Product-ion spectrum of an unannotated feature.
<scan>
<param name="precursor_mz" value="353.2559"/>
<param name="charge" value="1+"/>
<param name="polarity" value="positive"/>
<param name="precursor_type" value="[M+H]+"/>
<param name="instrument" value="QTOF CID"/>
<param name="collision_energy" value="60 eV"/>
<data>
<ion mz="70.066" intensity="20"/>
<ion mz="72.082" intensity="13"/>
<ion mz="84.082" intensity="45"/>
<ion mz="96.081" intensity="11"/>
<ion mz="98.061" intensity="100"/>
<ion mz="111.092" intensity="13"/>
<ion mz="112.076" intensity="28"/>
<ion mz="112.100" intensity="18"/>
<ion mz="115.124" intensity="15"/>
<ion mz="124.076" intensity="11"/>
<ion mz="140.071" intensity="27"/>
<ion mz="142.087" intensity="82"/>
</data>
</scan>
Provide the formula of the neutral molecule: C18H32N4O3. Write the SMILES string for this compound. O=C(CN1CCCN(CC(O)CN2CCCC2=O)CC1)N1CCCC1. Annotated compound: 1-(2-hydroxy-3-{4-[2-oxo-2-(pyrrolidin-1-yl)ethyl]-1,4-diazepan-1-yl}propyl)pyrrolidin-2-one.
